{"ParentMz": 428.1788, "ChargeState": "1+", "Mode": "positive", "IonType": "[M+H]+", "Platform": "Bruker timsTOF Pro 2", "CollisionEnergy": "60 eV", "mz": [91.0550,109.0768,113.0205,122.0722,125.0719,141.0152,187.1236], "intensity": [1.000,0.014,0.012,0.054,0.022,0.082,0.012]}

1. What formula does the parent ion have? C23H24F2N3O3+
2. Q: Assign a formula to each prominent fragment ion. 141.0152 C7H3F2O+
3. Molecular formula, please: C23H23F2N3O3
4. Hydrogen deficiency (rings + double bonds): 13
5. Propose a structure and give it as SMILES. Cc1nn(Cc2ccccc2)c(C)c1C(NC(=O)c1ccc(F)cc1F)C(=O)OCC
6. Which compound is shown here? ethyl 2-(1-benzyl-3,5-dimethyl-1H-pyrazol-4-yl)-2-[(2,4-difluorophenyl)formamido]acetate
